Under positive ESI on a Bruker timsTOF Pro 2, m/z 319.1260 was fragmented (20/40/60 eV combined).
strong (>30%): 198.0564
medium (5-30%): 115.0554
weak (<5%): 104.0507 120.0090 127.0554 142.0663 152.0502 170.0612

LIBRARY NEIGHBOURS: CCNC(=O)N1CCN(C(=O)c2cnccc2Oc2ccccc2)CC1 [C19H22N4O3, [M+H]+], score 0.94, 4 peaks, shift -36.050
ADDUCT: [M+H]+
NEUTRAL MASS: 318.1180
FORMULA: C17H16F2N2O2
GROUPS: amide, benzene ring, pyridine
SMILES: O=C(c1ccc(-c2ccccc2)[nH]c1=O)N(CC(F)F)C1CC1
